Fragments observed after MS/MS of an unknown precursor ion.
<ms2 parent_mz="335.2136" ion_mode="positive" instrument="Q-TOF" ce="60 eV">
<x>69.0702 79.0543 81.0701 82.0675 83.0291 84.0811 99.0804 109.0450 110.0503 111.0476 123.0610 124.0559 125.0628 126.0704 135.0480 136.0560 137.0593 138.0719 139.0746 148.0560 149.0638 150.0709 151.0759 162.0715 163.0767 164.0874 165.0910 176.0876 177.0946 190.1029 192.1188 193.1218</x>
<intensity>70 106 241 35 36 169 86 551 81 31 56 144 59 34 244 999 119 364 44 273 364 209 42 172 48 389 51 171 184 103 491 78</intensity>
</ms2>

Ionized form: [M+H]+. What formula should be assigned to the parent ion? C19H28FN2O2+. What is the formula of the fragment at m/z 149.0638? C9H8FN+. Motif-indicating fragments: 109.0450 = fluorobenzyl. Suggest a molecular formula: C19H27FN2O2. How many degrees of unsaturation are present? 7. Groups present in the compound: amide; aniline nitrogen; benzene ring; piperidine; aryl fluoride. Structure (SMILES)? Cc1cc(F)ccc1N1CCCC(NC(=O)C2(C)CCOCC2)C1.
